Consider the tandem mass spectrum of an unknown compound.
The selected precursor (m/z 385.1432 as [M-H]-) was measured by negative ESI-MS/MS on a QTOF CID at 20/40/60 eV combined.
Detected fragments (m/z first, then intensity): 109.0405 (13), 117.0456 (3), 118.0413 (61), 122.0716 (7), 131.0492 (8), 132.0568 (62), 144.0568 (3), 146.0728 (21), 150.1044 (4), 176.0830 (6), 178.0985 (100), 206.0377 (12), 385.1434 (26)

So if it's [M-H]-, the molecule itself is 385.1432 + 1.0073 = 386.1505 Da.
Of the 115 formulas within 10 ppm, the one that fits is C20H23ClN4O2 (-1.2 ppm, RDBE 11).
Sub-formulas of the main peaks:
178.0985 C9H12N3O-, loss of C11H10ClNO
146.0728 C8H8N3-, loss of C12H14ClNO2
132.0568 C7H6N3-, loss of C13H16ClNO2
118.0413 C6H4N3-, loss of C14H18ClNO2
109.0405 C5H5N2O-, loss of C15H17ClN2O
Possible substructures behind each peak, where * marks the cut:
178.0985 *Nc1cccnc1N1CCOCC1
109.0405 *NC(=O)NC(*)C1CC1
Structure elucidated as O=C(Nc1cccnc1N1CCOCC1)NC(c1ccc(Cl)cc1)C1CC1; its formula is C20H23ClN4O2.
